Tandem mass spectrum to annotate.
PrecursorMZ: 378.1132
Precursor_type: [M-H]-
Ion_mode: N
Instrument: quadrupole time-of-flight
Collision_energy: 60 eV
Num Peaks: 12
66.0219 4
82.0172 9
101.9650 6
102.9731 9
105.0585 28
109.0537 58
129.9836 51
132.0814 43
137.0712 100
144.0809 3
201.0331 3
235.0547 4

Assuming [M-H]-, subtracting the adduct gives 378.1132 + 1.0073 = 379.1205 Da for the neutral.
Formula: C17H21N3O5S, +0.8 ppm, RDBE 9 (one of 120 candidates at 10 ppm).
Breaking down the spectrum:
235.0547 C11H11N2O2S-, loss of C6H9NO3
201.0331 C7H9N2O3S-, loss of C10H11NO2
137.0712 C7H9N2O-, loss of C10H11NO4S
132.0814 C9H10N-, loss of C8H10N2O5S
109.0537 C6H7NO-, loss of C11H13N2O4S
105.0585 C7H7N-, loss of C10H13N2O5S
66.0219 C3H2N2-, loss of C14H18NO5S
Putative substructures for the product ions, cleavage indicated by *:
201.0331 *S(=O)(=O)c1cnn(C2CCOC2)c1
137.0712 *c1cnn(C2CCOC2)c1
132.0814 *CCc1cccc(N(*)C)c1
105.0585 *c1cccc(N(*)C)c1
Solution: 3-{3-[N-methyl-1-(oxolan-3-yl)-1H-pyrazole-4-sulfonamido]phenyl}propanoic acid (C17H21N3O5S), SMILES CN(c1cccc(CCC(=O)O)c1)S(=O)(=O)c1cnn(C2CCOC2)c1.
Can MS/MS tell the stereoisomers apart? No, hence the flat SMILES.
